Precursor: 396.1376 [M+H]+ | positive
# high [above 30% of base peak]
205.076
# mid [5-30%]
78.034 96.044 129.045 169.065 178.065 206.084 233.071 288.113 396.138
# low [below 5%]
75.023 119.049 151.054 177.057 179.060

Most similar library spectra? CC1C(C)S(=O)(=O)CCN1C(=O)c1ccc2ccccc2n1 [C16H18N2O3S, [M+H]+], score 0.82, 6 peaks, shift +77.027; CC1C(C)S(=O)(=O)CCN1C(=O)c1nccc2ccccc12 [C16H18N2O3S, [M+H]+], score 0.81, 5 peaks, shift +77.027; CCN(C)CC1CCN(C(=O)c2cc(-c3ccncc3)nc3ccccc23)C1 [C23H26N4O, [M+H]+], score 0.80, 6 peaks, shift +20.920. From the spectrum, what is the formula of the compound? C21H21N3O3S. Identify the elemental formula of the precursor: C21H22N3O3S+. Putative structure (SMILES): c1cccc2c(C(=O)NC(CCSC)C(=O)OC)cc(-c3ccccn3)nc12. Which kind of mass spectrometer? Orbitrap ID-X, MSn scans merged into one pseudo-MS2. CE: merged NCE 20/40/45/60.
